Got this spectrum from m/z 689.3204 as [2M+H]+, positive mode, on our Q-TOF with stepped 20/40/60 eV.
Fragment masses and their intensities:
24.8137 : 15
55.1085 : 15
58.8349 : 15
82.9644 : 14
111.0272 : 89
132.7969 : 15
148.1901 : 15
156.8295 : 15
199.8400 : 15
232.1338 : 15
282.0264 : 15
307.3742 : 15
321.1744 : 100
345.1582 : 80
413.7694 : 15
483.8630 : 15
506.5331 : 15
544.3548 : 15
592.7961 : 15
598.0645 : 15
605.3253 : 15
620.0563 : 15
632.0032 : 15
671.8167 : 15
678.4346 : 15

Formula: C19H24N2O2S
Groups: amide; aniline nitrogen; benzene ring; thiophene
Smiles: Cc1sccc1CNc1ccc(C(=O)N(C)C2CCOCC2)cc1
